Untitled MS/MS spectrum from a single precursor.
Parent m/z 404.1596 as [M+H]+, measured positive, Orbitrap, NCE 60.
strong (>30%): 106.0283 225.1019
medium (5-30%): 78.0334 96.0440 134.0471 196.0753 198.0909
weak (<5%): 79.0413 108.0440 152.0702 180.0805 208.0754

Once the [M+H]+ adduct is accounted for, M = 404.1596 - 1.0073 = 403.1523 Da.
My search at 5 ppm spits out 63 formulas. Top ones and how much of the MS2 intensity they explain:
C18H22ClN7O2 -0.1 ppm, 100%
C17H22N7O3P +0.4 ppm, 100%
C16H18FN9O3 +1.6 ppm, 100%
C23H21N3O4 -2.2 ppm, 100%
C14H23FN7O4P -2.5 ppm, 100%
Equal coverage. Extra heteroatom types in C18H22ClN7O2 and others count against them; C23H21N3O4 stands (-2.2 ppm, RDBE 15).
Product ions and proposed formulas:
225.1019 C14H13N2O+, loss of C9H9NO3
134.0471 C7H6N2O+, loss of C16H16NO3
106.0283 C6H4NO+, loss of C17H18N2O3
96.0440 C5H6NO+, loss of C18H16N2O3
78.0334 C5H4N+, loss of C18H18N2O4
For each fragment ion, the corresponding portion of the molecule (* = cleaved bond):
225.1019 *C(Cc1ccccc1)NC(=O)c1cccnc1
134.0471 *C(*)NC(=O)c1cccnc1
106.0283 *C(=O)c1cccnc1
78.0334 *c1cccnc1
Taken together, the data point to O=C(NC(Cc1ccccc1)C(=O)Nc1ccc2c(c1)OCCO2)c1cccnc1 (C23H21N3O4).
